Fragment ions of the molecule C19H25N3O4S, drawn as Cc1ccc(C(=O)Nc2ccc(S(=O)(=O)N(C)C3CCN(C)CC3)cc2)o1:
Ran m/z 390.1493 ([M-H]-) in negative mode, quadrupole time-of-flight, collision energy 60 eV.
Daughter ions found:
WEAK, ≤ 5 %: 107.0372
MEDIUM, 5–30 %: 117.0219; 134.0242; 215.0588
STRONG, > 30 %: 81.0351; 199.0644
CCS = 202.8
